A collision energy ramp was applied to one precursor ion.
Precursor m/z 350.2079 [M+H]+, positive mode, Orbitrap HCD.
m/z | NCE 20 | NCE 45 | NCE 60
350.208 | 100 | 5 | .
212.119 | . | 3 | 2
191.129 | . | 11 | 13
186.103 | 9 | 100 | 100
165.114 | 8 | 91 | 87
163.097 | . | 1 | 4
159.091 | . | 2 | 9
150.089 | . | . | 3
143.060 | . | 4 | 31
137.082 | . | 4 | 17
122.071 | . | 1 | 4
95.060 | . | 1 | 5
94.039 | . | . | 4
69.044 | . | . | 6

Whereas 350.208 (C19H24N7+) is the most intense fragment under gentle conditions, 186.103 (C11H12N3+) prevails under harsh ones.
formula: C19H23N7
smiles: CCNc1ccnc(N2CCN(c3nc4ccccc4nc3C)CC2)n1
